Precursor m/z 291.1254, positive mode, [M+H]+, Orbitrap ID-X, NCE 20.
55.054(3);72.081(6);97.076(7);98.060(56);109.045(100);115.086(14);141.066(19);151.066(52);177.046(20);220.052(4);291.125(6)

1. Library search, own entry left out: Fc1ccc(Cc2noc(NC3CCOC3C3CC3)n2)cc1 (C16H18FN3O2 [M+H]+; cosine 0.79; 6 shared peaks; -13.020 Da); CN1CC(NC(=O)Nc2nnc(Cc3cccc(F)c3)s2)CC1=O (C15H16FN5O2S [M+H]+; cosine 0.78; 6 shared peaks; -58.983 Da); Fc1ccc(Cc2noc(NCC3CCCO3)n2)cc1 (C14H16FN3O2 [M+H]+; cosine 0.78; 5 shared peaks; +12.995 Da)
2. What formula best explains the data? C14H15FN4O2
3. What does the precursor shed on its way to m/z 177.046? C5H10N2O
4. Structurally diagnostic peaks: 109.045 = fluorobenzyl
5. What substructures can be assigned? urea; benzene ring; pyrrolidine; aryl fluoride
6. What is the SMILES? Fc1ccc(Cc2noc(NC(=O)N3CCCC3)n2)cc1
